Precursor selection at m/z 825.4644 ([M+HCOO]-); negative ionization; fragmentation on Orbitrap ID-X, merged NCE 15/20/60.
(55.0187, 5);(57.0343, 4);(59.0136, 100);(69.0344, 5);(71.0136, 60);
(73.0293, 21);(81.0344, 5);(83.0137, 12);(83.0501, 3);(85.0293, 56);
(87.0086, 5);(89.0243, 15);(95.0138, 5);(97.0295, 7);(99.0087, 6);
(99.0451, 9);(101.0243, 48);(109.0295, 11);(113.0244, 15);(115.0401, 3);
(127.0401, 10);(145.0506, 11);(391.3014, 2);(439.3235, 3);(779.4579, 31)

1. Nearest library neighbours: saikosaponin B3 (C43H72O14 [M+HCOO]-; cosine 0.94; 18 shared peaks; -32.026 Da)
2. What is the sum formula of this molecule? C42H68O13
3. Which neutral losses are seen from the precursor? CH2O2 (formic acid from the adduct) to 779.4579
4. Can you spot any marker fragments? 113.0244 = hexuronic-acid or hexose ring fragment; 59.0136 = acetate or sugar cross-ring ion
5. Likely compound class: Lipids and lipid-like molecules / Prenol lipids
6. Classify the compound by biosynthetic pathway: Terpenoids; Triterpenoids
7. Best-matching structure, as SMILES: CC1OC(OC2CCC3(C)C(CCC4(C)C3C=CC3=C5CC(C)(C)CCC5(CO)C(O)CC34C)C2(C)CO)C(O)C(OC2OC(CO)C(O)C(O)C2O)C1O
8. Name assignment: saikosaponin B
